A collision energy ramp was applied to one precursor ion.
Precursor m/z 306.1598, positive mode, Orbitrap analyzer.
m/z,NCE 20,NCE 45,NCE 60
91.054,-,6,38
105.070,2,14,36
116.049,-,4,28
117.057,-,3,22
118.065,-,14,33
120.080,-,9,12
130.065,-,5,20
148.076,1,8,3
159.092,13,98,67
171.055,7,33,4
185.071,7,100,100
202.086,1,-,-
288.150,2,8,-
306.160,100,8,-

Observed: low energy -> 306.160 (C19H20N3O+) base peak; high energy -> 185.071 (C11H9N2O+) base peak.
- Note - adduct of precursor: [M+H]+
- Candidate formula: C19H19N3O
- Best-matching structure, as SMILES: Cc1ccc(C)c(NC(=O)c2cc(C)nn2-c2ccccc2)c1
- Can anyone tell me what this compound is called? N-(2,5-dimethylphenyl)-3-methyl-1-phenyl-1H-pyrazole-5-carboxamide
